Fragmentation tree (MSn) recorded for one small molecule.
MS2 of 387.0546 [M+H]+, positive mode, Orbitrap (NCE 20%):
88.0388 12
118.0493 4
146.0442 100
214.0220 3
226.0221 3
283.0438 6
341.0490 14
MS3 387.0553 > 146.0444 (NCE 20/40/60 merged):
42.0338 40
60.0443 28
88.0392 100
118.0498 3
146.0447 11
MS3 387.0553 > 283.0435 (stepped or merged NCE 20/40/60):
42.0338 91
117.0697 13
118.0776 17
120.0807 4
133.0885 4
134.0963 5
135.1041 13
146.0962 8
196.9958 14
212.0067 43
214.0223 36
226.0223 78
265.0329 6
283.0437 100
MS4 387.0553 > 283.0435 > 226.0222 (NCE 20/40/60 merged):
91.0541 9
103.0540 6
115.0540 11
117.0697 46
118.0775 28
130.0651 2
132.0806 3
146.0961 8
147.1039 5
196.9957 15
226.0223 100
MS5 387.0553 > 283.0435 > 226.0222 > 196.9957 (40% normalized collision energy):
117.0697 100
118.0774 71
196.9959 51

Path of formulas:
C15H20BrN2O5+ -(C10H12BrNO)-> C5H8NO4+
C15H20BrN2O5+ -(C3H4O4)-> C12H16BrN2O+ -(C2H3NO)-> C10H13BrN+ -(CH3N)-> C9H10Br+
formula	C15H19BrN2O5
class	Amino acids, peptides, and analogues
smiles	Cc1cc(C)c(NC(=O)CN(CC(=O)O)CC(=O)O)c(C)c1Br
name	Mebrofenin
